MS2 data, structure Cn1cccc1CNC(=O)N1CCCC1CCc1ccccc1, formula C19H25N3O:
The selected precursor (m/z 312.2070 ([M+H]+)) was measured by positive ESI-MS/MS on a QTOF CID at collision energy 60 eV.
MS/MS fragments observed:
HIGH [30-100%]: 91.055, 94.066
MID [5-30%]: 70.066, 93.058, 98.061, 115.055, 117.071, 129.071, 156.081, 184.114
LOW [0-5%]: 77.040, 78.035, 105.071, 131.087, 142.067, 202.125
